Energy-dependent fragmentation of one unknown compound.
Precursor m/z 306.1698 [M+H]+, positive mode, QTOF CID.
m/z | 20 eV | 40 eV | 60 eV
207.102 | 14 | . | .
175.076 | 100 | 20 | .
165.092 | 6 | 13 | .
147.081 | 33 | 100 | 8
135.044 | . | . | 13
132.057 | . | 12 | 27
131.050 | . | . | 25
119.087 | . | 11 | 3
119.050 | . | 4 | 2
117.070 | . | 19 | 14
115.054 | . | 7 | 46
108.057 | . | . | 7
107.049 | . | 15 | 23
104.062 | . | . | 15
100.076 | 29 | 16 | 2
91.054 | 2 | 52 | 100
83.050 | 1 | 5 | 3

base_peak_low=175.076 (C11H11O2+); base_peak_high=91.054 (C7H7+)
FORMULA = C17H23NO4
SMILES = COC(=O)CC(C)(NC(=O)C1CC1C)c1cccc(OC)c1
